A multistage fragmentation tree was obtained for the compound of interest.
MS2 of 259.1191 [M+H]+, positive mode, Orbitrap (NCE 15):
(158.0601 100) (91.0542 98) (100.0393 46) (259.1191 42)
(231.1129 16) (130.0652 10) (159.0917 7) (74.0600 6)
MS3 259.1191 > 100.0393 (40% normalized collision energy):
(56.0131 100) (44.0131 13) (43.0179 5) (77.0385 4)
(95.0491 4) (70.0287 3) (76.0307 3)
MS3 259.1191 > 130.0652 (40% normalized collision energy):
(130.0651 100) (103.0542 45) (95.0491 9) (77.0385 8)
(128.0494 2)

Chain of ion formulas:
C13H15N4O2+ -(C9H9N3)-> C4H6NO2+
- Molecular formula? C13H14N4O2
- Inferred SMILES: n1nc(C(=O)N2CC(O)C2)cn1Cc1ccccc1
